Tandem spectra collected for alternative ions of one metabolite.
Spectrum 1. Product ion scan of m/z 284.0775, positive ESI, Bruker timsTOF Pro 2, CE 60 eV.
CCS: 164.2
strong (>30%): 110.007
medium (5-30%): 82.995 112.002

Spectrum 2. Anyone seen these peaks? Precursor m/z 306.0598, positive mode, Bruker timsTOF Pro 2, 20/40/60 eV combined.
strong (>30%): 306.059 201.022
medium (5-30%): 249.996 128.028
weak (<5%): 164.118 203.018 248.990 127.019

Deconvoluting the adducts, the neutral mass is 283.0702 from 284.0775 as [M+H]+; 283.0706 from 306.0598 as [M+Na]+.
Assigned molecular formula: C13H17NO2S2. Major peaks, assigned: from the [M+H]+ precursor, 110.007 C5H4NS+, 82.995 C4H3S+. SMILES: CCCCS(=O)Cc1nc(-c2ccsc2)oc1C. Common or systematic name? 4-[(butane-1-sulfinyl)methyl]-5-methyl-2-(thiophen-3-yl)-1,3-oxazole.
